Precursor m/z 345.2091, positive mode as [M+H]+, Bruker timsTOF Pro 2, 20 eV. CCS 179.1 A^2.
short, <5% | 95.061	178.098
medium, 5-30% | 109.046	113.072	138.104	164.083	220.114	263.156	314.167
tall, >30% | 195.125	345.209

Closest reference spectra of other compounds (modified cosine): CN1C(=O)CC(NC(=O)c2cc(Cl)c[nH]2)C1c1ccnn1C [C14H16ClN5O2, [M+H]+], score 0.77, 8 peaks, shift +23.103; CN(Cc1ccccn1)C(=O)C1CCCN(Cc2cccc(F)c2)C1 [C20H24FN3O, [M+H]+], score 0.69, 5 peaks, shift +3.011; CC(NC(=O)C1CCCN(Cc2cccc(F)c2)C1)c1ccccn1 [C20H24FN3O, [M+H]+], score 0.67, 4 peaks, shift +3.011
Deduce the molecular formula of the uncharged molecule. C19H25FN4O
Are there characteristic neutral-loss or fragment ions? 109.046 = fluorobenzyl
What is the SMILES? C1(=O)CC(NC(C)CCc2ccccc2F)C(c2ccnn2C)N1C
